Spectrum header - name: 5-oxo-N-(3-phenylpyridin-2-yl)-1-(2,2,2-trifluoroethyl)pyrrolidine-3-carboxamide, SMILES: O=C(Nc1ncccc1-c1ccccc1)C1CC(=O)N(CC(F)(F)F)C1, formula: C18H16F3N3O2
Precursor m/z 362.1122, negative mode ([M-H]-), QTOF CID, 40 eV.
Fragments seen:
* 152.015 -> 33 = C7H3FNO2-
* 160.022 -> 80 = C6H4F2NO2-
* 167.062 -> 114 = C11H7N2-
* 169.077 -> 1000 = C11H9N2-
* 172.022 -> 99 = C7H4F2NO2-
* 192.029 -> 57 = C7H5F3NO2-
* 208.077 -> 91 = C14H10NO-
* 251.083 -> 64 = C15H11N2O2-
Collision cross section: 180.1
